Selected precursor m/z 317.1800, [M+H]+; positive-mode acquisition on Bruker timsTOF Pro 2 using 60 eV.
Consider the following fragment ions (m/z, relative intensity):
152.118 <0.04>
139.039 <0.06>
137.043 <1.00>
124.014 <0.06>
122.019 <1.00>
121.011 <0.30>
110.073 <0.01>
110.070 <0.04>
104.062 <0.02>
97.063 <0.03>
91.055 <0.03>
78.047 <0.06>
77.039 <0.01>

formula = C17H24N4S
smiles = CSc1ccc(CNCCc2nnc3n2CCCCC3)cc1
